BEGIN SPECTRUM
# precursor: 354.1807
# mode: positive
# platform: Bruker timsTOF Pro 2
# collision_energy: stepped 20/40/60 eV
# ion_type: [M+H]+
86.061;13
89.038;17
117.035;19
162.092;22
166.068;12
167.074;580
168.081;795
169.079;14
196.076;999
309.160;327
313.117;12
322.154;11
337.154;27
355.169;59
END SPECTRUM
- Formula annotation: C20H23N3O3
- What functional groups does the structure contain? amide; methoxy; aniline nitrogen; benzene ring; pyrrolidine
- Any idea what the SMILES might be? C(OC)C1(C(N)=O)CCCN1C(=O)c1cccc(Nc2ccccc2)c1
- What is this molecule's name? 2-(methoxymethyl)-1-[3-(phenylamino)benzoyl]pyrrolidine-2-carboxamide
